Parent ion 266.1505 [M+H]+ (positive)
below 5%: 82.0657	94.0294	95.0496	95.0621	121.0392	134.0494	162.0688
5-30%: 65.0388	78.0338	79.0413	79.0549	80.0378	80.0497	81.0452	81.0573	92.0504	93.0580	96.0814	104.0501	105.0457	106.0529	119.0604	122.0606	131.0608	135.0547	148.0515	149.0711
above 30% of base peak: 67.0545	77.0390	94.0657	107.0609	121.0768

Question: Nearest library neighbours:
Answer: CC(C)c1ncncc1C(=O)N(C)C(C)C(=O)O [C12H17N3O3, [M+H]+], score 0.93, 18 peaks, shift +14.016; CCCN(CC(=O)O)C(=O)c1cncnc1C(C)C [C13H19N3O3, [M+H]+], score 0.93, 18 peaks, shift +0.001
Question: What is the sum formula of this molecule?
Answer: C13H19N3O3
Question: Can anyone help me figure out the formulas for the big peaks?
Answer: 121.0768 C7H9N2+, 107.0609 C6H7N2+, 67.0545 C5H7+
Question: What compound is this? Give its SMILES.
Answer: CC(C)c1ncncc1C(=O)NCC(C)(C)C(=O)O
Question: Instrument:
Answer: Bruker timsTOF Pro 2
Question: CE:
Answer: 60 eV
Question: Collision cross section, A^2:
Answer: 166.1
